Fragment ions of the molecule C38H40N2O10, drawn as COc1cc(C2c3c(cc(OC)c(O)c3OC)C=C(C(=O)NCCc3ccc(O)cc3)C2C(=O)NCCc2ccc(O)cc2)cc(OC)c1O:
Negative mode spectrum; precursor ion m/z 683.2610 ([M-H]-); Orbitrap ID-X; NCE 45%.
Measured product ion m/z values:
**Tall (above 30% of base peak)** 189.0553 [C11H9O3-], 327.0851, 336.0856, 337.0931, 341.1005, 351.1087, 352.1165
**Medium (5-30%)** 175.0398 [C10H7O3-], 244.0604, 326.0770, 342.1083, 504.1635
